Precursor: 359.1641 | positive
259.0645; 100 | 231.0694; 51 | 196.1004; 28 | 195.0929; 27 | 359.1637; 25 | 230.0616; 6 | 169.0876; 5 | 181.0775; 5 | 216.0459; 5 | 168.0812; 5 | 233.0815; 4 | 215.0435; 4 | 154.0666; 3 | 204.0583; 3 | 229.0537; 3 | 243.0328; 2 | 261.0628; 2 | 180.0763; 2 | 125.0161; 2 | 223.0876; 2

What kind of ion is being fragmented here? [M+H]+. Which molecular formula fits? C19H23ClN4O. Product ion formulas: 259.0645 C14H12ClN2O+, 231.0694 C13H12ClN2+, 196.1004 C13H12N2+. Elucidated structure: Cc1ccc(-n2ncc(C(=O)N3CCC(CN)C3)c2C2CC2)cc1Cl. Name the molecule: 1-{1-[1-(3-chloro-4-methylphenyl)-5-cyclopropyl-1H-pyrazole-4-carbonyl]pyrrolidin-3-yl}methanamine. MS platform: Bruker timsTOF Pro 2. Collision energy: 20/40/60 eV combined. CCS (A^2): 189.8.
